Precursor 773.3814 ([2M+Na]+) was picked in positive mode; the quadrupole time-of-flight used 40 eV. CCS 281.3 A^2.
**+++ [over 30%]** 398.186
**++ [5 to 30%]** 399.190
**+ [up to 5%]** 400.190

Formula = C20H26FN3O3
Precursor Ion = C40H52F2N6NaO6+
